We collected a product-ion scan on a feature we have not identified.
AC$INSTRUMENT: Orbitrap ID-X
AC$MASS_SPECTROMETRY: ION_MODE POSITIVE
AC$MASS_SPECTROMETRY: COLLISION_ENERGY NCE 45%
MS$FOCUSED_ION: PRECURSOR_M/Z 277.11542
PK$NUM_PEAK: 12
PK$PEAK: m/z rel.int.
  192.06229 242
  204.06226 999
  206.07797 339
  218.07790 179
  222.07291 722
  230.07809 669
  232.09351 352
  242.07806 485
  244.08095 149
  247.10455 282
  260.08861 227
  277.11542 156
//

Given [M+H]+, one obtains M = 277.11542 - 1.0073 = 276.1081 Da.
10 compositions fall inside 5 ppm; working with C15H14F2N2O (+2.6 ppm; RDBE 9).
Which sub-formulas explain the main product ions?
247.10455 C14H13F2N2+, loss of formaldehyde (CH2O)
242.07806 C15H10F2N+, loss of H5NO
232.09351 C14H12F2N+, loss of CH3NO
230.07809 C14H10F2N+, loss of CH5NO
222.07291 C12H10F2NO+, loss of C3H5N
206.07797 C12H10F2N+, loss of C3H5NO
204.06226 C12H8F2N+, loss of C3H7NO
Which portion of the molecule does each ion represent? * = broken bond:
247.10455 *CC(N)C(*)c1cncc(-c2cc(F)cc(F)c2)c1
222.07291 *OC(*)c1cncc(-c2cc(F)cc(F)c2)c1
206.07797 *C(*)c1cncc(-c2cc(F)cc(F)c2)c1
204.06226 *C(*)c1cncc(-c2cc(F)cc(F)c2)c1
The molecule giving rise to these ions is NC1CCOC1c1cncc(-c2cc(F)cc(F)c2)c1 (C15H14F2N2O).
Some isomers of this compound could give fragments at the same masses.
